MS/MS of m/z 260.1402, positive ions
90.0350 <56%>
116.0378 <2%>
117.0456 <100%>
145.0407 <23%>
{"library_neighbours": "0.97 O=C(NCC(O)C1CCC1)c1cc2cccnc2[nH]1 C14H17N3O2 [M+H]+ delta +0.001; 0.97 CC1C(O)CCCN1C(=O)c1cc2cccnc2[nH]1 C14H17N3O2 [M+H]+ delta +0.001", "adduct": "[M+H]+", "candidate_formulas": "C6H19ClFN7O (+2.2 ppm), C14H17N3O2 (+3.3 ppm), C8H19F2N3O4 (-5.6 ppm); 13 CHNOPSFCl formulas within 10 ppm", "formula": "C14H17N3O2", "fragments": "145.0407 C8H5N2O+; 117.0456 C7H5N2+; 90.0350 C6H4N+", "groups": "amide, alcohol, pyridine, pyrrolidine", "smiles": "CC1CCN(C(=O)c2cc3cccnc3[nH]2)C1CO", "instrument": "Bruker timsTOF Pro 2", "collision_energy": "60 eV", "ccs": "161.8"}
